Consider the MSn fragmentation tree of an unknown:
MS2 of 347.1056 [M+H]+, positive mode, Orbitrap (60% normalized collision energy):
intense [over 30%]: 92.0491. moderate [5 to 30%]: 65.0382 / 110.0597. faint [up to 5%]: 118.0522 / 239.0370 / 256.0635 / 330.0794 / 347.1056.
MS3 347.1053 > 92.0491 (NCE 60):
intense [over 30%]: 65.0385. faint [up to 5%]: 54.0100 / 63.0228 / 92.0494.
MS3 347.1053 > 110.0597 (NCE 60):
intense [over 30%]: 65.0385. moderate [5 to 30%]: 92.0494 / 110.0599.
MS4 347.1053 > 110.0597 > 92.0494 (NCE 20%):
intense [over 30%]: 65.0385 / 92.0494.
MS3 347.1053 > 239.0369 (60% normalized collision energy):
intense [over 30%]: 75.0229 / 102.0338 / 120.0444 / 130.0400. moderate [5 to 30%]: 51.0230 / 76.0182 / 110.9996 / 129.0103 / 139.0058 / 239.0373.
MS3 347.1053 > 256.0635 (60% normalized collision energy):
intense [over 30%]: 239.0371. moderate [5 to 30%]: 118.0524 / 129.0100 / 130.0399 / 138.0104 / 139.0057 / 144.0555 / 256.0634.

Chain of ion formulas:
C20H16ClN4+ -(C14H10ClN3)-> C6H6N+
C20H16ClN4+ -(C6H8N2)-> C14H8ClN2+
C20H16ClN4+ -(C6H5N)-> C14H11ClN3+
formula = C20H15ClN4
smiles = Clc1ccc(-c2nc(NCc3cccnc3)c3ccccc3n2)cc1
